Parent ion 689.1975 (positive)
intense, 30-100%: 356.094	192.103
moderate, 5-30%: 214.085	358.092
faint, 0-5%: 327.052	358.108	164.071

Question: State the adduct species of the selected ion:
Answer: [2M+Na]+
Question: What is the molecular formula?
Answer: C17H19NO4S
Question: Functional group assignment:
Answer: amide; sulfone; benzene ring
Question: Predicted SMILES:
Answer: CCOc1ccccc1C(=O)NCCS(=O)(=O)c1ccccc1
Question: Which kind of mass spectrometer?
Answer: Bruker timsTOF Pro 2
Question: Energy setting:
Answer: 60 eV
Question: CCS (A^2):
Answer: 258.8
